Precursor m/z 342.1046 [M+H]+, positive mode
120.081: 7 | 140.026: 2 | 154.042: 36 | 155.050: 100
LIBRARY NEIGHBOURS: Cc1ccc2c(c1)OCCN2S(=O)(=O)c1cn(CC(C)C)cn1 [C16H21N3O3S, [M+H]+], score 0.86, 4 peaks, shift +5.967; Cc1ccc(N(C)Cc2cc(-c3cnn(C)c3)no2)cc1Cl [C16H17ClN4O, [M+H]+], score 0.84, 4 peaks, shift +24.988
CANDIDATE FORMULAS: C8H11F4N9O2 (+0.4 ppm), C15H20ClN3O2S (+2.5 ppm), C10H20ClF4N3OS (+6.3 ppm); 80 CHNOPSFCl formulas within 10 ppm
FORMULA: C15H20ClN3O2S
FRAGMENTS: 154.042 C8H9ClN+, 120.081 C8H10N+
NAME: N-(3-chloro-4-methylphenyl)-N-methyl-1-(2-methylpropyl)-1H-imidazole-4-sulfonamide
SMILES: Cc1ccc(N(C)S(=O)(=O)c2cn(CC(C)C)cn2)cc1Cl
INSTRUMENT: Bruker timsTOF Pro 2
COLLISION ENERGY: 40 eV
CCS: 178.5
